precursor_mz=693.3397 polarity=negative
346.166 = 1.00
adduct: [2M-H]-
formula: C19H25NO5
fragments: 346.166 C19H24NO5-
instrument: Bruker timsTOF Pro 2
collision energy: 20 eV
ccs: 253.3
